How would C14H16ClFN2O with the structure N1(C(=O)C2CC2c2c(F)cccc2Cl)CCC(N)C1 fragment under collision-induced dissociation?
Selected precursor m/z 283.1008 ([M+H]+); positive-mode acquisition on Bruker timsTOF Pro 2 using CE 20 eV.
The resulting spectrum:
strong (>30%): 87.092 197.017 283.101
medium (5-30%): 162.048 169.023
weak (<5%): 134.053
CCS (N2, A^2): 160.9
